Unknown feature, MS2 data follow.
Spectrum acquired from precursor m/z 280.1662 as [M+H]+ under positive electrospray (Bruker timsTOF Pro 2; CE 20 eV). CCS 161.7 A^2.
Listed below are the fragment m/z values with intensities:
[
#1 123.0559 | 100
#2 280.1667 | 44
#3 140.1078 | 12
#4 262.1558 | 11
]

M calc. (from [M+H]+): 280.1662 - 1.0073 = 279.1589 Da
Tolerance 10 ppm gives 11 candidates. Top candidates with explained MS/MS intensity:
C14H21N3O3 +2.3 ppm, 100%
C9H22ClN7O +5.3 ppm, 19%
C8H22N7O2P +6.0 ppm, 19%
Fragment-based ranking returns C14H21N3O3; error = +2.3 ppm, RDBE = 6.
Identify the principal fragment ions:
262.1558 C14H20N3O2+, loss of water (H2O)
140.1078 C8H14NO+, loss of C6H8N2O2
123.0559 C6H7N2O+, loss of C8H15NO2
Which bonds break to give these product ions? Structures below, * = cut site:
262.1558 *C(=O)CCC1CCCCN1C(=O)c1cc(C)n(C)n1
123.0559 *C(=O)c1cc(C)n(C)n1
It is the C14H21N3O3 compound drawn as Cc1cc(C(=O)N2CCCCC2CCC(=O)O)nn1C.
